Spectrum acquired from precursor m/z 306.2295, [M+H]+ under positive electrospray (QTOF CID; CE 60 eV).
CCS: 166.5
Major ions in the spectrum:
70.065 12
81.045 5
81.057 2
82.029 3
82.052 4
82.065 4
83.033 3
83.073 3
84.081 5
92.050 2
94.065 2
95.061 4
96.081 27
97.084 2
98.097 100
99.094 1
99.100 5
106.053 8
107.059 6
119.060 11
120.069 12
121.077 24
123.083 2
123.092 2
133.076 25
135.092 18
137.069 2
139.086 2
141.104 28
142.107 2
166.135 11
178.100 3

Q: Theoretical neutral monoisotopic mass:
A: 305.2216
Q: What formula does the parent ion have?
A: C16H28N5O+
Q: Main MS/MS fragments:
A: 141.104 C7H13N2O+, 98.097 C6H12N+, 96.081 C6H10N+
Q: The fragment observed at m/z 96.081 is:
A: C6H10N+
Q: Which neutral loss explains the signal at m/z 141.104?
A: C9H15N3
Q: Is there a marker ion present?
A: 70.065 = pyrrolinium (proline/pyrrolidine immonium)
Q: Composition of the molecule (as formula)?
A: C16H27N5O
Q: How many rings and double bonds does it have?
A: 6
Q: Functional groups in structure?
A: tertiary amine; urea; pyrrolidine; imidazole
Q: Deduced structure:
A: CN(CC1CCc2nccn2C1)C(=O)NCC1CCCN1C
